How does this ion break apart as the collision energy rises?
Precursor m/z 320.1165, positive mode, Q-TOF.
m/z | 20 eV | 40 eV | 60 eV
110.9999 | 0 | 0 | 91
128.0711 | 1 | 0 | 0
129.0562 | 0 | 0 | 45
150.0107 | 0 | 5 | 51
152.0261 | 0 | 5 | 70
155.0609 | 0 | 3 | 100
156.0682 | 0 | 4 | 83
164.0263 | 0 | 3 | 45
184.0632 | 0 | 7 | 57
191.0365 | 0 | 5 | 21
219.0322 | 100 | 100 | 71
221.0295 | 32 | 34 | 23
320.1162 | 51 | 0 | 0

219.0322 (C11H8ClN2O+) is most intense at low collision energy but is overtaken by 155.0609 (C10H7N2+) at high collision energy.
1. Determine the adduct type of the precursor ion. [M+H]+
2. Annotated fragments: 219.0322 C11H8ClN2O+; 191.0365 C10H8ClN2+; 156.0682 C10H8N2+; 155.0609 C10H7N2+; 110.9999 C6H4Cl+
3. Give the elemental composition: C16H18ClN3O2
4. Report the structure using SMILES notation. Cc1c(C(=O)N2CCOCC2C)cnn1-c1ccc(Cl)cc1
